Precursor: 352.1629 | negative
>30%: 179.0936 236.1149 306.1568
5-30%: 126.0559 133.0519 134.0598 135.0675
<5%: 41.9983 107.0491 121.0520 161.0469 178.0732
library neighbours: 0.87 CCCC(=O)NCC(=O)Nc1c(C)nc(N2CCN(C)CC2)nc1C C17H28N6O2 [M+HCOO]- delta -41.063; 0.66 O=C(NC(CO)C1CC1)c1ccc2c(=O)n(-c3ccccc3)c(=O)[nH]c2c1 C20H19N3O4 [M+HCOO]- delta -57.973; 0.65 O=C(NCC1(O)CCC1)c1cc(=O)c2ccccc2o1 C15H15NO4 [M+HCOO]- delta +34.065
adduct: [M+HCOO]-
formula: C14H21N5O3
diagnostic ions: 41.9983 = cyanate
smiles: CCCC(=O)NCC(=O)Nc1cnc(N2CCOCC2)nc1
instrument: Orbitrap ID-X, MSn scans merged into one pseudo-MS2
collision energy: merged NCE 15/20/40/60
